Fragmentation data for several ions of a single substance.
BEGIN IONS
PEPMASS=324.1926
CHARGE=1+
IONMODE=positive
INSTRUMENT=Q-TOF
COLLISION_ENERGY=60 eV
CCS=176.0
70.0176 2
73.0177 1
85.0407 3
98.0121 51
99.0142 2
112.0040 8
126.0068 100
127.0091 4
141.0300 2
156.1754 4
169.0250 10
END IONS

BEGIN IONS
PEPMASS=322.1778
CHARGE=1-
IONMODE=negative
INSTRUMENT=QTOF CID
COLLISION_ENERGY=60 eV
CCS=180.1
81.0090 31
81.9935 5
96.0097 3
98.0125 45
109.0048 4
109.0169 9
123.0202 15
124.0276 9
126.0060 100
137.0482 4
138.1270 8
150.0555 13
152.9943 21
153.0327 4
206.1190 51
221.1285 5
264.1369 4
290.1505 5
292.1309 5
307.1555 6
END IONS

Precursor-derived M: 323.1853 from 324.1926 as [M+H]+, 323.1851 from 322.1778 as [M-H]-.
Question: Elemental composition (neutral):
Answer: C16H25N3O4
Question: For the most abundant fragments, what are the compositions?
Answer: from the [M+H]+ precursor, 169.0250 C6H5N2O4+; 156.1754 C10H22N+; 126.0068 C4H2N2O3+; 112.0040 C4H2NO3+; 98.0121 C3H2N2O2+
Question: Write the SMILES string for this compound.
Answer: C1N(C(=O)c2[nH]c(=O)[nH]c(=O)c2OC)CCC(C)(C)CC1(C)C
